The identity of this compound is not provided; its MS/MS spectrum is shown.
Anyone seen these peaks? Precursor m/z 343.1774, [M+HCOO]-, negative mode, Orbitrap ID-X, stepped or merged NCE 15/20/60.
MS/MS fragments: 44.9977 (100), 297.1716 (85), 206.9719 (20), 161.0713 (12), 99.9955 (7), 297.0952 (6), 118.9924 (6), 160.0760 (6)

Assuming [M+HCOO]-, subtracting the adduct gives 343.1774 - 44.9982 = 298.1792 Da for the neutral.
10 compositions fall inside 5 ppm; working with C17H22N4O (-0.6 ppm; RDBE 9).
Taking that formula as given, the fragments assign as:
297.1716 C17H21N4O-, loss of formic acid from the adduct (CH2O2)
161.0713 C9H9N2O-, loss of C9H14N2O2
99.9955 C7O-, loss of C11H23N4O2
Conclusion: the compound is CC(=O)Nc1cccc(C(C)NCc2cnc3n2CCC3)c1, formula C17H22N4O.
